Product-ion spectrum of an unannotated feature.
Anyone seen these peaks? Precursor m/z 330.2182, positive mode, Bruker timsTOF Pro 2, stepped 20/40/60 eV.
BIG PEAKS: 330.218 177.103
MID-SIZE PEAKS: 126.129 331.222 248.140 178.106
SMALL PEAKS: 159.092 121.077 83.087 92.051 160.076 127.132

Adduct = [M+H]+
Formula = C19H27N3O2
Smiles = CN(CC(=O)Nc1cccc(N2CCCC2=O)c1)C1CCCCC1
